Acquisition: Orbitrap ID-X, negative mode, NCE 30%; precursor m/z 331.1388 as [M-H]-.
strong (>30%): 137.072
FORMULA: C14H19F3N4O2
FRAGMENTS: 137.072 C7H9N2O-
GROUPS: tertiary amine; urea; pyridine; pyrrolidine; trifluoromethyl
SMILES: Cc1c[nH]c(=O)c(CNC(=O)NC2CCN(CC(F)(F)F)C2)c1
